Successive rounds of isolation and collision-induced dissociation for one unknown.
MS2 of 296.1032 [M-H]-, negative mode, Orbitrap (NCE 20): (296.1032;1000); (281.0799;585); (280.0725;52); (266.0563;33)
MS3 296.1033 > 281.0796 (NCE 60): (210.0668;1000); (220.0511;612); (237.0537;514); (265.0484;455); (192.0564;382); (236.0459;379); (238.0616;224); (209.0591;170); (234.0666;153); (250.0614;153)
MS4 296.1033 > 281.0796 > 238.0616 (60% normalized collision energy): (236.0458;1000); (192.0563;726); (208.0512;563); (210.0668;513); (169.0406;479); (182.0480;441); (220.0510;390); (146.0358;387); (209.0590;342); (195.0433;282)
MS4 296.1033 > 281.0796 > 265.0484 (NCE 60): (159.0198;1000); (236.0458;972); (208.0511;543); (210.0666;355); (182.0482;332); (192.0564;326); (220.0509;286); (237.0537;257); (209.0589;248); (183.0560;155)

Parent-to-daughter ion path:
C16H14N3O3- -(CH3)-> C15H11N3O3- -(C2H3O)-> C13H8N3O2-
C16H14N3O3- -(CH3)-> C15H11N3O3- -(CH4)-> C14H7N3O3-
FORMULA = C16H15N3O3
SMILES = COc1cc2c(Nc3cccc(O)c3)ncnc2cc1OC
NAME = whi-p180
